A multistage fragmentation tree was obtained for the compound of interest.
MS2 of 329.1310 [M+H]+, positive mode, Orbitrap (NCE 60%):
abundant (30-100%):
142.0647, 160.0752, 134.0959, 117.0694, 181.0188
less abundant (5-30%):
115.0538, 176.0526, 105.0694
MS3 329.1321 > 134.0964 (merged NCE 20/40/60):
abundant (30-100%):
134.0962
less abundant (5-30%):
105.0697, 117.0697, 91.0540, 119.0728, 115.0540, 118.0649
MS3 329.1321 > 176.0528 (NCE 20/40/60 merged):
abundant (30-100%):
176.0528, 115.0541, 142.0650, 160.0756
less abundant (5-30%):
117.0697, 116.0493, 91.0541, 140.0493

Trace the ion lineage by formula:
C18H21N2O2S+ -(C9H9NO2S)-> C9H12N+
C18H21N2O2S+ -(C8H11NO2)-> C10H10NS+
1. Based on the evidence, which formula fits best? C18H20N2O2S
2. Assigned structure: N(C(=S)N1CCc2ccccc2C1)c1cc(OC)ccc1OC
3. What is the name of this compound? N-(2,5-dimethoxyphenyl)-3,4-dihydro-2(1H)-isoquinolinecarbothioamide
